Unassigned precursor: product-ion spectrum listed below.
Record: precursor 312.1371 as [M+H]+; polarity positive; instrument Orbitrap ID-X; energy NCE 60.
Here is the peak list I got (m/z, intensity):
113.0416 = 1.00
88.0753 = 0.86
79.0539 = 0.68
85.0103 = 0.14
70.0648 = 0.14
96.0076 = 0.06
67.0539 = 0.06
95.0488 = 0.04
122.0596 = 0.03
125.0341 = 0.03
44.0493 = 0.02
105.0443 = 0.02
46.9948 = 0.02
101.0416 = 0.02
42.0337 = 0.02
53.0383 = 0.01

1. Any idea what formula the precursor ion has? C14H22N3O3S+
2. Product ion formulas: 113.0416 C6H9S+; 96.0076 C4H2NO2+; 95.0488 C6H7O+; 88.0753 C4H10NO+; 85.0103 C4H5S+; 70.0648 C4H8N+
3. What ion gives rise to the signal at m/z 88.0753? C4H10NO+
4. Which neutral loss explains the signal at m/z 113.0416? C8H13N3O3
5. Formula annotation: C14H21N3O3S
6. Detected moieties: amide; tertiary amine; thioether; morpholine
7. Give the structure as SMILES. O=C(NCC1(N2CCOCC2)CCSCC1)c1ccno1
